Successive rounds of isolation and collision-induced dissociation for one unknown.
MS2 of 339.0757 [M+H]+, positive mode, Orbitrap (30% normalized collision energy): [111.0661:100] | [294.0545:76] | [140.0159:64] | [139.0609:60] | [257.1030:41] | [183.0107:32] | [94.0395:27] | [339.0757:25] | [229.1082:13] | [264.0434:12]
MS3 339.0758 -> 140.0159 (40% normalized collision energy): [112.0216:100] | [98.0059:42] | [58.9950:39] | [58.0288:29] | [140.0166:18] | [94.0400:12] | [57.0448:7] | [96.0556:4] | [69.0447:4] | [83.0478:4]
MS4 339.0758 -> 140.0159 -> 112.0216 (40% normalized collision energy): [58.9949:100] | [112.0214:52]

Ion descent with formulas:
C13H15N4O5S+ -(C7H9N3O4)-> C6H6NOS+ -(CO)-> C5H6NS+
Elemental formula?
C13H14N4O5S
So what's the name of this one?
4-{[1-(carbamoylmethyl)-1H-pyrazol-4-yl]sulfamoyl}-2-methylbenzoic acid
SMILES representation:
O=S(=O)(Nc1cnn(CC(N)=O)c1)c1ccc(C(=O)O)c(C)c1
